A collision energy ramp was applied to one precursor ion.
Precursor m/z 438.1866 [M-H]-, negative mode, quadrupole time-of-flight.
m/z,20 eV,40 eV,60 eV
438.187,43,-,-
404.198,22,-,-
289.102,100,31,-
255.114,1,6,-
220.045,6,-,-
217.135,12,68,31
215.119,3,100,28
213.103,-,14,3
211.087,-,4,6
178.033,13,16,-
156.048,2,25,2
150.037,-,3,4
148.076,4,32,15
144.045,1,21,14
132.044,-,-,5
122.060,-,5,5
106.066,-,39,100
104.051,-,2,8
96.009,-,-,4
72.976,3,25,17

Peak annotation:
217.135 C13H17N2O-, 215.119 C13H15N2O-, 213.103 C13H13N2O-, 178.033 C9H8NOS-, 156.048 C7H10NOS-, 148.076 C9H10NO-, 144.045 C9H6NO-, 106.066 C7H8N-
State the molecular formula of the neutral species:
C24H29N3O3S
SMILES:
Cc1ccc(NC(=O)CSCC(=O)N2CCC(C(=O)NCc3ccccc3)CC2)cc1
What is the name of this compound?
N-benzyl-1-[2-({[(4-methylphenyl)carbamoyl]methyl}sulfanyl)acetyl]piperidine-4-carboxamide
